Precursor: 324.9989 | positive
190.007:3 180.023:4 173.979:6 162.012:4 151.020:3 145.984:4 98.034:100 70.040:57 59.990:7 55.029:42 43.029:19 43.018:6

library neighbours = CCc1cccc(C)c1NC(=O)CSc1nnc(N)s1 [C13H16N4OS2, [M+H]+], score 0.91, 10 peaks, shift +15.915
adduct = [M+H]+
neutral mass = 323.9922
formula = C10H8N6OS3
fragments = 173.979 C4H4N3OS2+, 162.012 C7H4N3S+, 145.984 C3H4N3S2+, 59.990 CH2NS+, 43.018 C2H3O+
groups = amide; thioether; benzene ring
smiles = Nc1nnc(SCC(=O)Nc2cccc3nsnc23)s1
instrument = Orbitrap ID-X
collision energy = 60% (normalized)
